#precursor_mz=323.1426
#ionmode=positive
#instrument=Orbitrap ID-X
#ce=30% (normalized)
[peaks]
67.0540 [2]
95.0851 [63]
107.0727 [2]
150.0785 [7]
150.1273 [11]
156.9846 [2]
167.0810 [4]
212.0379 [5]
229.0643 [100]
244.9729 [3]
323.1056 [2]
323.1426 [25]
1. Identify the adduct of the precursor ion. [M+H]+
2. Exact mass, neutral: 322.1351
3. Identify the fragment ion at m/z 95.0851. C7H11+
4. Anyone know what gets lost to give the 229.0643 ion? C7H10
5. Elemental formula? C16H22N2O3S
6. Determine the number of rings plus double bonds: 7
7. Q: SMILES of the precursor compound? CN(c1ccc(C(=O)NC2CC3CCC2C3)cc1)S(C)(=O)=O
